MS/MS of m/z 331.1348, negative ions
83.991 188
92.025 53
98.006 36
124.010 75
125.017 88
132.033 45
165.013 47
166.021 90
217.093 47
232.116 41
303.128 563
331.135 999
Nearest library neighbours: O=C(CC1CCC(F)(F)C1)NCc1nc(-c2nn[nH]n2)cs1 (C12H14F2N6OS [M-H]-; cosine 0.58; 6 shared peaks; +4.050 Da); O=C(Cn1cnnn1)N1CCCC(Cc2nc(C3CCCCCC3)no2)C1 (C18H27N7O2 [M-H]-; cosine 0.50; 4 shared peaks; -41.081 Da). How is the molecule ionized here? [M-H]-. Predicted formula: C15H20N6OS. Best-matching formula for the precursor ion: C15H19N6OS-. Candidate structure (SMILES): CC(C)=CC1C(C(=O)NCc2nc(-c3nn[nH]n3)cs2)C1(C)C. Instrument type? Bruker timsTOF Pro 2. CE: 20/40/60 eV combined. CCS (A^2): 202.3.
